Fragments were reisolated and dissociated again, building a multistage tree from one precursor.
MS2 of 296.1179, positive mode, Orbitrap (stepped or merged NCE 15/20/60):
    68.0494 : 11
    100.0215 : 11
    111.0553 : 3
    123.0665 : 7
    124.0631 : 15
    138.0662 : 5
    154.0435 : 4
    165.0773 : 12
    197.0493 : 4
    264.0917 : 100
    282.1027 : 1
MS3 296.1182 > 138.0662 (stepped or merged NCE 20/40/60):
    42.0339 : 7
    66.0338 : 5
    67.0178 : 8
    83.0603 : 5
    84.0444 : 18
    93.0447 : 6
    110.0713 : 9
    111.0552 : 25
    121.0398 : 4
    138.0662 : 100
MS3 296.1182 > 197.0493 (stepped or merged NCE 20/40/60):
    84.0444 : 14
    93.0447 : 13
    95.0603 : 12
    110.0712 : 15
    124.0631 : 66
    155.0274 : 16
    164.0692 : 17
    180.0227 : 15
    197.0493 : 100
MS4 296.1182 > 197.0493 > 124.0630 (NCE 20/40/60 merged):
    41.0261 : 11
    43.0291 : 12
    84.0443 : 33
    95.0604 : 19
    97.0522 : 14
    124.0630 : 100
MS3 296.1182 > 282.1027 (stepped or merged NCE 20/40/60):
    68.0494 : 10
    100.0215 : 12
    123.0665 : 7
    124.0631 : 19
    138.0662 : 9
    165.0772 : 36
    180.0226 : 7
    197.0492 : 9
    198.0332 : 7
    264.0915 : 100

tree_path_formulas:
C12H18N5O2S+ -(C6H10N2OS)-> C6H8N3O+
C12H18N5O2S+ -(CH2)-> C11H16N5O2S+
State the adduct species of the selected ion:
[M+H]+
Neutral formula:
C12H17N5O2S
Annotation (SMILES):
c1(=O)cc(C)nc(CNc2nc(C(C)(C)OC)ns2)[nH]1
